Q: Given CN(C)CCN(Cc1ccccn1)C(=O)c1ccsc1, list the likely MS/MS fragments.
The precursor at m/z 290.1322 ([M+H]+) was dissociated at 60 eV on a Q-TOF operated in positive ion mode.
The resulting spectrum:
174.037 3
173.030 3
141.058 4
130.066 3
110.990 100 C5H3OS+
92.050 41 C6H6N+
82.996 24 C4H3S+
65.039 5
